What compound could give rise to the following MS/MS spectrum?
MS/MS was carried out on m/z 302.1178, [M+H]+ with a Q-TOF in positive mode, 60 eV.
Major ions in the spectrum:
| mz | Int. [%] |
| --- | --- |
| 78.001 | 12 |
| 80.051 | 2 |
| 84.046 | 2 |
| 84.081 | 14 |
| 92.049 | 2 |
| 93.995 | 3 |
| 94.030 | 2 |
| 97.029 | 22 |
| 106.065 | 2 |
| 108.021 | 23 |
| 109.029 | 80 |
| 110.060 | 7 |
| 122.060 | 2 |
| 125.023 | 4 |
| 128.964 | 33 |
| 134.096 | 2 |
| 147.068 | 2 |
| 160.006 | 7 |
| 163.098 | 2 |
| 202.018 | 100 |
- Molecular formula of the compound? C12H19N3O4S
- Annotated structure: O=S(=O)(NC)c1cc(C(=O)N2CCCC(N)C2)c(C)o1
